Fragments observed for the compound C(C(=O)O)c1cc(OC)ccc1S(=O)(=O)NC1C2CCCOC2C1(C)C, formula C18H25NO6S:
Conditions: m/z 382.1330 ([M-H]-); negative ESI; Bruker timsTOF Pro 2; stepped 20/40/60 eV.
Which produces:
m/z | 相対強度 | 帰属
338.143 | 999 | C17H24NO4S-
185.028 | 232 | C8H9O3S-
121.065 | 81 | C8H9O-
254.085 | 37 | C12H16NO3S-
122.036 | 30 | C7H6O2-
106.043 | 30 | C7H6O-
200.039 | 25 | C8H10NO3S-
170.004 | 24 | C7H6O3S-
Collision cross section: 186.5
